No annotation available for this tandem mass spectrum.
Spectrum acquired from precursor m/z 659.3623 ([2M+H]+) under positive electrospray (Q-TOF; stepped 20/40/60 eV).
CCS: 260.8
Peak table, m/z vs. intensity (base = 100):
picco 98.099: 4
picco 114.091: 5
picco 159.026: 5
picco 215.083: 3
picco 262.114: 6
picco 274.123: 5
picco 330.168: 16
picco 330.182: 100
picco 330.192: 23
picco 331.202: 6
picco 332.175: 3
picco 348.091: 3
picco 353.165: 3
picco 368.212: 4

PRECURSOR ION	C30H55N6O6S2+
FORMULA	C15H27N3O3S
SMILES	Cc1nn(CC(C)C)c(C)c1S(=O)(=O)N1CC(C)C(CO)C1
